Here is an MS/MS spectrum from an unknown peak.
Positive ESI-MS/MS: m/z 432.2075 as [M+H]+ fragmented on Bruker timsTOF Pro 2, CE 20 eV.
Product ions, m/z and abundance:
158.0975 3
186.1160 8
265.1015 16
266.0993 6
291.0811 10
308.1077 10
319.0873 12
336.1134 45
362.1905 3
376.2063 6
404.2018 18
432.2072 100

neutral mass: 431.1991
formula: C21H29N5O3S
rdbe: 10
smiles: Cc1c(C(=O)NC2CCC(C)CC2)nnn1-c1cccc2c1CCN(S(C)(=O)=O)C2
